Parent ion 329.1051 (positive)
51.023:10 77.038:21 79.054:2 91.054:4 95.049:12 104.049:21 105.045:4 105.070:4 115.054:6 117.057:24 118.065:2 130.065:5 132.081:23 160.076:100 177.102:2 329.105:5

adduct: [M+H]+
neutral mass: 328.0979
candidate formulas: C18H17ClN2O2 (-0.1 ppm), C10H19Cl2FN6O (-1.0 ppm), C9H21N4O5PS (+2.4 ppm), C16H21FO2S2 (+3.4 ppm); 32 CHNOPSFCl formulas within 5 ppm
formula: C18H17ClN2O2
fragments: 160.076 C10H10NO+; 132.081 C9H10N+; 130.065 C9H8N+; 117.057 C8H7N+; 115.054 C9H7+; 104.049 C7H6N+; 77.038 C6H5+; 51.023 C4H3+
diagnostic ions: 91.054 = benzyl/tropylium, 77.038 = phenyl
groups: amide; lactam; benzene ring; aryl chloride
smiles: c1ccc(N2CC(NC(=O)Cc3ccc(Cl)cc3)CC2=O)cc1
instrument: Orbitrap ID-X, MSn scans merged into one pseudo-MS2
collision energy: stepped or merged NCE 20/30/40/60
